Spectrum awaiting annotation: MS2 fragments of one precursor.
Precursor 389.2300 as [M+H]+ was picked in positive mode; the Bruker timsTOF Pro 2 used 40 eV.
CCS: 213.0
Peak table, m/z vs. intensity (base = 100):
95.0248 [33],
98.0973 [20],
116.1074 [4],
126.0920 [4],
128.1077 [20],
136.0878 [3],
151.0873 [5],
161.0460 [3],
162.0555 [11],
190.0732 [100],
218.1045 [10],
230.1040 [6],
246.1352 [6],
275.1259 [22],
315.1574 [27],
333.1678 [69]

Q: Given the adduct [M+H]+, what is the neutral mass? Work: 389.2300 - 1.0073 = 388.2227 Da.
Filtering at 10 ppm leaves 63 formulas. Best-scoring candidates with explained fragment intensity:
C19H28N6O3 +1.1 ppm, 100%
C19H36N2O2S2 +2.3 ppm, 97%
C17H33N4O4P -3.1 ppm, 96%
C18H33ClN4O3 -3.6 ppm, 96%
C19H28N6O3 is favoured by the fragmentation data (+1.1 ppm; RDBE 9).
Fragment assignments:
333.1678 C15H21N6O3+, loss of butene (C4H8)
315.1574 C15H19N6O2+, loss of C4H10O
275.1259 C12H15N6O2+, loss of C7H14O
190.0732 C8H8N5O+, loss of C11H21NO2
95.0248 C4H3N2O+, loss of C15H26N4O2
Cleaved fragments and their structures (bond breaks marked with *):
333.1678 *n1cc(C(=O)Nc2cnn(CC(=O)N3CC(C)OC(C)C3)c2)cn1
315.1574 *CN(C*)C(=O)Cn1cc(NC(=O)c2cnn(C(C)(C)C)c2)cn1
190.0732 *Cn1cc(NC(=O)c2cnn(*)c2)cn1
95.0248 *C(=O)c1cnn(*)c1
Identity: 1-tert-butyl-N-{1-[2-(2,6-dimethylmorpholin-4-yl)-2-oxoethyl]-1H-pyrazol-4-yl}-1H-pyrazole-4-carboxamide, C19H28N6O3, structure CC1CN(C(=O)Cn2cc(NC(=O)c3cnn(C(C)(C)C)c3)cn2)CC(C)O1.
